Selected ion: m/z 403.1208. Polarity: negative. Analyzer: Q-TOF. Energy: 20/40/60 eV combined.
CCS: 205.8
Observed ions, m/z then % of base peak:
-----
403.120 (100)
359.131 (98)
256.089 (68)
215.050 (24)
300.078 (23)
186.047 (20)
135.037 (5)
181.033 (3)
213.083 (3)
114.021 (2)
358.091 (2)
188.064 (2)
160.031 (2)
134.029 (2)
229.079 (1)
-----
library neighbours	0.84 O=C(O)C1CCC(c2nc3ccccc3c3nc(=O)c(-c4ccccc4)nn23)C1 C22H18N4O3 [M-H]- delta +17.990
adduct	[M-H]-
formula	C22H17FN4O3
neutral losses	CO2 (carbon dioxide) to 359.131
groups	carboxylic acid, benzene ring, pyrimidine, aryl fluoride
smiles	O=C(O)C1CCC(c2nc3cc(F)ccc3c3nc(=O)c(-c4ccccc4)nn23)C1
name	3-{9-fluoro-2-oxo-3-phenyl-2H-[1,2,4]triazino[2,3-c]quinazolin-6-yl}cyclopentane-1-carboxylic acid
